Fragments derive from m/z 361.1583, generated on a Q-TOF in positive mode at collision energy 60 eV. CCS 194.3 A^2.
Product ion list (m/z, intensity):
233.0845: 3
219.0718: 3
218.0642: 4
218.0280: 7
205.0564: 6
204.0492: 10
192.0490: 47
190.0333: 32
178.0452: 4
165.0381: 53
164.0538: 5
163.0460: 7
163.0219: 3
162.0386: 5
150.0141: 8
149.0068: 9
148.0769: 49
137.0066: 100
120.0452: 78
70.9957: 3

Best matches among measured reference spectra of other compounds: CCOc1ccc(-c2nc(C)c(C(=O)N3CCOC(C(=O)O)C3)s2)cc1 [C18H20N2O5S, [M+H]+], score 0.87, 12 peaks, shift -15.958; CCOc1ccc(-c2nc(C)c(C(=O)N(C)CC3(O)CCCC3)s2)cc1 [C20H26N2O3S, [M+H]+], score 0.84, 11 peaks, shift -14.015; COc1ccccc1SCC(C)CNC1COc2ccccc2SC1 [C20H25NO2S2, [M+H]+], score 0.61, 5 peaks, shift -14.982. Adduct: [M+H]+. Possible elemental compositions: C19H24N2O3S (+0.7 ppm), C14H27F2O6P (-0.9 ppm), C18H26ClFO4 (+1.8 ppm), C14H25ClN6OS (+3.1 ppm); 84 CHNOPSFCl formulas within 10 ppm. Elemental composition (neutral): C19H24N2O3S. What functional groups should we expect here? amide; alcohol; benzene ring; thiazole. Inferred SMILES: CCOc1ccc(-c2nc(C)c(C(=O)N(C)CC(O)C3CC3)s2)cc1.
